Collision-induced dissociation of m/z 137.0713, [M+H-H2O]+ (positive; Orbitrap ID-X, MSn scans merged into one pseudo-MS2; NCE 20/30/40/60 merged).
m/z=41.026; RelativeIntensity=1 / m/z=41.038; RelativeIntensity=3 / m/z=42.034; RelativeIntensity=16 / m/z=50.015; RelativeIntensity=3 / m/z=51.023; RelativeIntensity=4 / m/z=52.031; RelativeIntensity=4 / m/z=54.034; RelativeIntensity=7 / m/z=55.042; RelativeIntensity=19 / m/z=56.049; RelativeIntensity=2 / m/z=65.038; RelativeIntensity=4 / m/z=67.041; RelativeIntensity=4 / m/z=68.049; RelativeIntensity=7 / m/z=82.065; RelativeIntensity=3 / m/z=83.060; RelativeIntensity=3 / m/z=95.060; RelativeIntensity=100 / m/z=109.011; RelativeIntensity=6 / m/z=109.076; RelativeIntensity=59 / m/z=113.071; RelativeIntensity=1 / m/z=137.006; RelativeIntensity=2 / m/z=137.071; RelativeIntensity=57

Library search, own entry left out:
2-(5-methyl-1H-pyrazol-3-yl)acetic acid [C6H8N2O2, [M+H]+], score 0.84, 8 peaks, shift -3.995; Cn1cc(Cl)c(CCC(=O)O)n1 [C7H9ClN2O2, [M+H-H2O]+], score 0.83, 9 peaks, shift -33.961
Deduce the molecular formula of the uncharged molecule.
C7H10N2O2
Suggested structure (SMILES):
Cn1ccc(CCC(=O)O)n1
